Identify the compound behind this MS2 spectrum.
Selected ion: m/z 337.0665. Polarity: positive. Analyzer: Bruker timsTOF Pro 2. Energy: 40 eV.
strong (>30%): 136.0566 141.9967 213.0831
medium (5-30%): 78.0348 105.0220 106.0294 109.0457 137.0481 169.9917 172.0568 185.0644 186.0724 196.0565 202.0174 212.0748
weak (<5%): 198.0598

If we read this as [M+H]+, the neutral should be 337.0665 - 1.0073 = 336.0592 Da.
116 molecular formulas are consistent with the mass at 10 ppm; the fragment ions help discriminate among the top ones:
C12H14F2N2O5S +0.2 ppm, 100%
C10H8F4N6O3 -0.5 ppm, 100%
C15H11ClF2N4O +0.8 ppm, 100%
C14H11F2N4O2P +1.4 ppm, 100%
C15H13FN2O4S +3.6 ppm, 100%
Coverage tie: C15H13FN2O4S and C10H8F4N6O3. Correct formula C15H13FN2O4S, mass error +3.6 ppm, RDBE 10.
Sub-formulas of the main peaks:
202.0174 C7H8NO4S+, loss of C8H6FN
136.0566 C8H7FN+, loss of C7H7NO4S
109.0457 C7H6F+, loss of C8H8N2O4S; fluorobenzyl
Which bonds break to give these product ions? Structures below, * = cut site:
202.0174 *S(=O)(=O)c1ccc(C(=O)OC)nc1
136.0566 *N1CCc2c(F)cccc21
109.0457 *Cc1c(*)cccc1F
Final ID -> O=C(OC)c1ccc(S(=O)(=O)N2CCc3c(F)cccc32)cn1 | C15H13FN2O4S
